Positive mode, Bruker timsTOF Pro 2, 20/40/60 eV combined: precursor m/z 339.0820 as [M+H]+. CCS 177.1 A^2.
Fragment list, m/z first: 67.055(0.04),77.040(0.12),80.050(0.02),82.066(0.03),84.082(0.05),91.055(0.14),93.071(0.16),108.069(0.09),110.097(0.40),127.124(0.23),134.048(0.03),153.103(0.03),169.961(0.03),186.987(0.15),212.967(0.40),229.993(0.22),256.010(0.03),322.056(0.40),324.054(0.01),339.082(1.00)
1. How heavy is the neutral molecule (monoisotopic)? 338.0742
2. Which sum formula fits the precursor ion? C14H20BrN4O+
3. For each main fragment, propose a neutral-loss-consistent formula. 322.056 C14H17BrN3O+; 229.993 C7H9BrN3O+; 212.967 C7H6BrN2O+; 127.124 C7H15N2+; 110.097 C7H12N+
4. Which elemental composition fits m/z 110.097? C7H12N+
5. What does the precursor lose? H3N (ammonia) to 322.056
6. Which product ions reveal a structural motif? 84.082 = tetrahydropyridinium (piperidine type)
7. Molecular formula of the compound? C14H19BrN4O
8. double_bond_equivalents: 7
9. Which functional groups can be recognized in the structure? secondary amine; urea; pyridine; piperidine; pyrrolidine; aryl bromide
10. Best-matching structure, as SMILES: Cc1ncc(Br)cc1NC(=O)NC1CC2CCC(C1)N2
